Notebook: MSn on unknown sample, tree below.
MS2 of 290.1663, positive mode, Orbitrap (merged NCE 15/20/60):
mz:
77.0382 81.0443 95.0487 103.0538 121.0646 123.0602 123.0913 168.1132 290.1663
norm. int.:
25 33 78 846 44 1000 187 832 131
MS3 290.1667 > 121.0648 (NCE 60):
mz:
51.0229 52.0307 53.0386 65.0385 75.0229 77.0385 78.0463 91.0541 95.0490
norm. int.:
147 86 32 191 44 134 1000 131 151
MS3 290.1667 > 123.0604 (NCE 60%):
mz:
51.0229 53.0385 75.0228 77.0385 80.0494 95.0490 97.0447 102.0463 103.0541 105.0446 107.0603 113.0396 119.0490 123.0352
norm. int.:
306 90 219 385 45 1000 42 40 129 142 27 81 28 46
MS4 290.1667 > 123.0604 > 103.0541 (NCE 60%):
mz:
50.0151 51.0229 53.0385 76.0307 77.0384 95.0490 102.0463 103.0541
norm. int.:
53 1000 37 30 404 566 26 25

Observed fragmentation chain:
C16H21FN3O+ -(C8H13N3O)-> C8H8F+ -(FH)-> C8H7+
What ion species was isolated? [M+H]+
Give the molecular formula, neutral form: C16H20FN3O
Q: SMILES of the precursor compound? CC(C)c1cnn(CC(=O)NC(C)c2ccc(F)cc2)c1
